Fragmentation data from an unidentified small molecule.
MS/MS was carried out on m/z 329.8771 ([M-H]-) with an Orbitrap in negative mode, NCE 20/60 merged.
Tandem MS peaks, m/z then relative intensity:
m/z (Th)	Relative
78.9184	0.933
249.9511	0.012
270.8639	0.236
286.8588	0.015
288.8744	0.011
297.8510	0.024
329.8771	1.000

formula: C10H7Br2NO2
class: Organoheterocyclic compounds > Indoles and derivatives
groups: ester, methoxy, benzene ring, indole, aryl bromide
smiles: COC(=O)c1c[nH]c2cc(Br)c(Br)cc12
name: methyl 5,6-dibromo-1H-indole-3-carboxylate
